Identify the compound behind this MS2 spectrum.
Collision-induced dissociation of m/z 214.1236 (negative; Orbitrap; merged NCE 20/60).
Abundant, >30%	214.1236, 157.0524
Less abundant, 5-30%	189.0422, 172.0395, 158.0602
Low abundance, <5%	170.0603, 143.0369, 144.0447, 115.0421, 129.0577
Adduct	[M-H]-
Neutral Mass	215.1310
Formula	C14H17NO
Rdbe	7
Class	Organoheterocyclic compounds > Quinolines and derivatives
Groups	benzene ring; pyridine
Smiles	CCCCCc1cc(=O)c2ccccc2[nH]1
Name	2-Pentyl-1H-quinolin-4-one
